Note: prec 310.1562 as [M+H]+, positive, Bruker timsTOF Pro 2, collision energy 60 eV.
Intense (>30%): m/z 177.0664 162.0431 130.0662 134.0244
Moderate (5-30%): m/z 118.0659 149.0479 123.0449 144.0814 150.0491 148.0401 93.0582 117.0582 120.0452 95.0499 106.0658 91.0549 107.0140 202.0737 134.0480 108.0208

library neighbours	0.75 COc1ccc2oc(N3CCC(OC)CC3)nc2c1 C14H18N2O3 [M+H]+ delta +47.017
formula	C18H19N3O2
fragments	177.0664 C9H9N2O2+, 162.0431 C8H6N2O2+, 134.0244 C7H4NO2+, 130.0662 C9H8N+, 118.0659 C8H8N+
smiles	o1c(N2CCC(Cc3ccncc3)C2)nc2cc(OC)ccc12
